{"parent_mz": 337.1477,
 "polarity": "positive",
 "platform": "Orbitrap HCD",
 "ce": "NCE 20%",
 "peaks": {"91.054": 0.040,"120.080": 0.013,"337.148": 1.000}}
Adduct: [M+H]+
Candidate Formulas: C18H22ClFN2O (-0.1 ppm), C17H22FN2O2P (+0.4 ppm), C19H20N4S (-1.3 ppm), C10H20N6O7 (+3.2 ppm); 26 CHNOPSFCl formulas within 5 ppm
Formula: C19H20N4S
Fragments: 91.054 C7H7+
Smiles: c1ccc(CN2CC3CN(c4nc5cnccc5s4)CC3C2)cc1
